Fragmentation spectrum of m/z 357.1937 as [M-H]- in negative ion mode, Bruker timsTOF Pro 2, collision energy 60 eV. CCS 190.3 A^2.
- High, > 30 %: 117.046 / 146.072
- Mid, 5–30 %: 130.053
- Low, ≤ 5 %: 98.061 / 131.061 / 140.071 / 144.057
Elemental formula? C19H26N4O3. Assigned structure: CC(=O)N1CCCC(O)(C(=O)NCc2nc3ccccc3n2C(C)C)C1.
